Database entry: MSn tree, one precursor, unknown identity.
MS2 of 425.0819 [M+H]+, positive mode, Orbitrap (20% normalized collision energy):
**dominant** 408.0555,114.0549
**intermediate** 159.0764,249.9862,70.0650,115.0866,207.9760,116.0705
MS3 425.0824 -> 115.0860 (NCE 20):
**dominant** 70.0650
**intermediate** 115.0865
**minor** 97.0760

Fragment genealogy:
C17H22BrN4O4+ -(C12H11BrN2O3)-> C5H11N2O+
FORMULA	C17H21BrN4O4
CLASS	Amino acids, peptides, and analogues
SMILES	NC(=O)NCCCC(NC(=O)CCn1ccc2c(Br)cccc21)C(=O)O
NAME	EiM08-12025
